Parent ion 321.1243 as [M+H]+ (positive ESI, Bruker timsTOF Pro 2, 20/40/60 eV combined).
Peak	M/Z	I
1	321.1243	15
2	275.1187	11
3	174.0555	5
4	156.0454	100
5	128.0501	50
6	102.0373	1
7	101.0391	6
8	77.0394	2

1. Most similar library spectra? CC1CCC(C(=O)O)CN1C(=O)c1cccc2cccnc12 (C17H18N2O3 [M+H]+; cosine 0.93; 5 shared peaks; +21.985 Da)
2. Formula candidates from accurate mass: C19H16N2O3 (+2.9 ppm), C9H14F6N6 (-4.3 ppm), C12H24F3O2PS (-5.2 ppm), C14H16F4N2O2 (+7.0 ppm), C10H19F3N2O6 (-7.8 ppm); 59 CHNOPSFCl formulas within 10 ppm
3. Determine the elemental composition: C19H16N2O3
4. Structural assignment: c1(CC(NC(=O)c2cccc3cccnc23)C(=O)O)ccccc1
